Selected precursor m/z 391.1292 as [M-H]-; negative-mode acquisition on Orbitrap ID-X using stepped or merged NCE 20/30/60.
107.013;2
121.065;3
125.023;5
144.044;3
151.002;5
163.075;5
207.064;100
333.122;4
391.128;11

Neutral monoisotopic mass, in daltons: 392.1372
Neutral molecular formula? C22H20N2O5
Main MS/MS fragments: 333.122 C20H17N2O3-, 207.064 C11H11O4-, 163.075 C10H11O2-, 151.002 C7H3O4-, 125.023 C6H5O3-
Suggested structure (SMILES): c1(OCC(=O)Nc2cccc3ncccc23)cc(O)c2c(c1)OC(C)(C)CC2=O
